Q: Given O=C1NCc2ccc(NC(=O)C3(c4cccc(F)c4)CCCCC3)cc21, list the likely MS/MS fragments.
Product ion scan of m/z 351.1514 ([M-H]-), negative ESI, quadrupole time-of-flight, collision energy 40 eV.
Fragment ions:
m/z 173.036 <999> (C9H5N2O2-) / 177.109 <349> (C12H14F-) / 175.091 <59> / 118.030 <30> (C7H4NO-)
Ion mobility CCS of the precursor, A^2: 190.2
